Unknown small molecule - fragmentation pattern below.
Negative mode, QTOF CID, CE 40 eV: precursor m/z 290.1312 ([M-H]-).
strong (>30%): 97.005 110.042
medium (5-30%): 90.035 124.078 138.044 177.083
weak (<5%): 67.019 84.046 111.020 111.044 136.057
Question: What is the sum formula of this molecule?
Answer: C15H18FN3O2
Question: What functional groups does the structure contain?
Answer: lactam; urea; benzene ring; aryl fluoride
Question: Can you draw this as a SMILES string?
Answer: Fc1cccc(N2CCCC(NC(=O)NCC=C)C2=O)c1
